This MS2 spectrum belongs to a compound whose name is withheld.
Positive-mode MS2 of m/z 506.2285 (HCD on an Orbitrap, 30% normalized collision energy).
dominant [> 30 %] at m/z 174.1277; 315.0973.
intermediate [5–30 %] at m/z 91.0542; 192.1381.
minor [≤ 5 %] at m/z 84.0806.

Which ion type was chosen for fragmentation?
[M+H]+
Candidate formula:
C28H31N3O6
Q: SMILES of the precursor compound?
c1cccc(CN2CCCC(OC(=O)C3=C(C)NC(C)=C(C(=O)OC)C3c3cccc([N+](=O)[O-])c3)C2)c1
Which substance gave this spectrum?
Benidipine
